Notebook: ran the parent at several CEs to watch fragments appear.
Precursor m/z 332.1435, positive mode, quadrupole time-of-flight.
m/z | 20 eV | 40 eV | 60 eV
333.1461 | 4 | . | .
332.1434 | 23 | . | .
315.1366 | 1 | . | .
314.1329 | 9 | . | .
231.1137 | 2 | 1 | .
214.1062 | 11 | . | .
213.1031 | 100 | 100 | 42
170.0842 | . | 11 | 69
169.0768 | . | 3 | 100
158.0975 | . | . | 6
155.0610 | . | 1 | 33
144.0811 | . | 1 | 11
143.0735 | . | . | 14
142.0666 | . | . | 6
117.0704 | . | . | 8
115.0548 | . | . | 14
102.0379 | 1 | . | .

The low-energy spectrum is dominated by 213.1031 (C13H13N2O+), the high-energy spectrum by 169.0768 (C11H9N2+).
ADDUCT: [M+H]+
FRAGMENTS: 213.1031 C13H13N2O+; 170.0842 C11H10N2+; 169.0768 C11H9N2+
FORMULA: C17H21N3O2S
SMILES: Cc1cc(C)cc(-n2nc(C(=O)N3CCS(=O)CC3)cc2C)c1
